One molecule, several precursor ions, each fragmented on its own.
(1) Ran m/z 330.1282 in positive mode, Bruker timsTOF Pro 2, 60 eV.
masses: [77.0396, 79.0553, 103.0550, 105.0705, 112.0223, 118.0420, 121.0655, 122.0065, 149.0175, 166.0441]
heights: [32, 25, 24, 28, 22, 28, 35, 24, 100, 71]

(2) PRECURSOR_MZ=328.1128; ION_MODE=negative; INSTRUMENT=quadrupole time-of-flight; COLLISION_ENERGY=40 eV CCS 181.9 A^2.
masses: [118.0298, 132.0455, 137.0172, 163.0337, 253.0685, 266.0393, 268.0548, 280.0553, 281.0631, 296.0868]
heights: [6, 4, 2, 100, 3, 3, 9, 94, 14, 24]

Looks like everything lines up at 329.1209 from 330.1282 as [M+H]+; 329.1201 from 328.1128 as [M-H]- neutral.
- Which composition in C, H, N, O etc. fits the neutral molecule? C17H19N3O2S
- Annotate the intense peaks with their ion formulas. from the [M-H]- precursor, 296.0868 C16H14N3OS-; 280.0553 C15H10N3OS-; 268.0548 C14H10N3OS-; 163.0337 C8H7N2S-; 132.0455 C8H6NO-
- Structure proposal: COCC(Nc1ncnc2scc(C)c12)c1cccc(OC)c1
